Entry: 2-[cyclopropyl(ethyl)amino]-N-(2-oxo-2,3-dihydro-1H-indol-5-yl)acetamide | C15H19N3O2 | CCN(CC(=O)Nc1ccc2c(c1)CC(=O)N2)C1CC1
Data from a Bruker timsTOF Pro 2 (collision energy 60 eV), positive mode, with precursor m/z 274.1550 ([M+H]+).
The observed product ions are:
major: 70.066; 98.097; 106.066; 119.061. moderate: 77.039; 79.055; 82.066; 91.055; 92.051; 104.050; 116.050; 117.057; 118.065; 133.053; 133.076; 134.060; 145.076; 146.060; 147.058; 161.071.
